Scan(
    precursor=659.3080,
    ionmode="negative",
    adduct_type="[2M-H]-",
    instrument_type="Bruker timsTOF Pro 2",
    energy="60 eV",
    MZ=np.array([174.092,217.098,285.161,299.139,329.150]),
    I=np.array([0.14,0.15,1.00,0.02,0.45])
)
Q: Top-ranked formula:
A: C18H22N2O4
Q: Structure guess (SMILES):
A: CC1(C(=O)O)CCN(C(=O)c2ccc(CN3CCCC3=O)cc2)C1
Q: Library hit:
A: 3-methyl-1-{4-[(2-oxopyrrolidin-1-yl)methyl]benzoyl}pyrrolidine-3-carboxylic acid
